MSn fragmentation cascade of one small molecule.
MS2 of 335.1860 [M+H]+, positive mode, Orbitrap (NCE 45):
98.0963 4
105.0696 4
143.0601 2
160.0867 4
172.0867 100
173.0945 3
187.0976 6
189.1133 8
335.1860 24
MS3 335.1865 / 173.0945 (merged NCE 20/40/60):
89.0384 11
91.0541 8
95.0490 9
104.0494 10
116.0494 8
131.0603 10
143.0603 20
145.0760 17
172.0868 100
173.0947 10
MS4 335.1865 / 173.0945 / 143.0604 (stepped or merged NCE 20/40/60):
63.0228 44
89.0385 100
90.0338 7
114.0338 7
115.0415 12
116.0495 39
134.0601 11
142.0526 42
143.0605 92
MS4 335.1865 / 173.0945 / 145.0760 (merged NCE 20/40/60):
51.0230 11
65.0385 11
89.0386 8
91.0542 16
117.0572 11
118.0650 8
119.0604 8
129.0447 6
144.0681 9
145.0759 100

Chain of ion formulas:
C20H23N4O+, minus C10H12NO gives C10H11N3+, minus CH4N gives C9H7N2+
C20H23N4O+, minus C10H12NO gives C10H11N3+, minus CH2N gives C9H9N2+
1. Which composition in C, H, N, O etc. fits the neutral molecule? C20H22N4O
2. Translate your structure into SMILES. Cc1ccccc1CCC(=O)NCc1ccc(-c2cnn(C)c2)nc1
